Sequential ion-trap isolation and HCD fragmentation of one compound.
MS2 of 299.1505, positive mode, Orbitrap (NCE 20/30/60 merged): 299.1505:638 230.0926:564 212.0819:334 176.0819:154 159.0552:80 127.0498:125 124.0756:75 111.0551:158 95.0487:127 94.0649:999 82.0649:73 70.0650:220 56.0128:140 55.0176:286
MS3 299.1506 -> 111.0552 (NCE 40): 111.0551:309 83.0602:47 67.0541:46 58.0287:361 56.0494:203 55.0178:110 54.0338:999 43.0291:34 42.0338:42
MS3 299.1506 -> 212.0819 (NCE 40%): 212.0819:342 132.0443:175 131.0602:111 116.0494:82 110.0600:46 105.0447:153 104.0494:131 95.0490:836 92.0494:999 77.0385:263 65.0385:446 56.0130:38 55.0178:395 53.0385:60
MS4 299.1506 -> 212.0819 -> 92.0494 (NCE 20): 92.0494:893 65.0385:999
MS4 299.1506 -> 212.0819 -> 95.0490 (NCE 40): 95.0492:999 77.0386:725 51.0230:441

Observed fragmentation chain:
C16H19N4O2+ -(C11H12N2O)-> C5H7N2O+
C16H19N4O2+ -(C4H9NO)-> C12H10N3O+ -(C6H4N2O)-> C6H6N+
The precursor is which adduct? [M+H]+. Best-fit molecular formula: C16H18N4O2. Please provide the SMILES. O=C(Cc1noc(C2CC23CCNC3)n1)Nc1ccccc1.
